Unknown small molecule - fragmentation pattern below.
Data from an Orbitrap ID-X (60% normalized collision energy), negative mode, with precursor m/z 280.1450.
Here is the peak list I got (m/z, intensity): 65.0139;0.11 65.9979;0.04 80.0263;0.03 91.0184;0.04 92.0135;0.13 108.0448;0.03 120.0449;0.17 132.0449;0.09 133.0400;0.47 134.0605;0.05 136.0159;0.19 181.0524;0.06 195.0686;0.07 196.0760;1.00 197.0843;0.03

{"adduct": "[M-H]-", "formula": "C17H19N3O", "groups": "phenol; aniline nitrogen; benzene ring", "smiles": "Cc1ccc(N(CC2=NCCN2)c2cccc(O)c2)cc1", "name": "phentolamine"}
